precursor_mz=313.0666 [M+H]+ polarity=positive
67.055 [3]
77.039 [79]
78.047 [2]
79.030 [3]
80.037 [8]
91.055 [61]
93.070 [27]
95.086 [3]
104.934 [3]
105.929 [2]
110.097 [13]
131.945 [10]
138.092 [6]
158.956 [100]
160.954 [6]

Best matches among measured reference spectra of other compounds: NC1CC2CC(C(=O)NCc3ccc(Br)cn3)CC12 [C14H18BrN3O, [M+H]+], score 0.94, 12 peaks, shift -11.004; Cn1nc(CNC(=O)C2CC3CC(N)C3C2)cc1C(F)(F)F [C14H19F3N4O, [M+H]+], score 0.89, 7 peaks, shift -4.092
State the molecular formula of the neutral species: C12H17BrN4O
Key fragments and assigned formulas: 158.956 C4H4BrN2+, 110.097 C7H12N+, 93.070 C7H9+, 91.055 C7H7+, 77.039 C6H5+
Substructure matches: amide, primary amine, pyrazole, aryl bromide
Which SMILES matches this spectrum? C12CC(C(=O)NCc3[nH]ncc3Br)CC1CC2N
Compound: 6-amino-N-[(4-bromo-1H-pyrazol-5-yl)methyl]bicyclo[3.2.0]heptane-3-carboxamide
Instrument: Bruker timsTOF Pro 2
Which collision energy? 60 eV
Collision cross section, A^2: 167.7
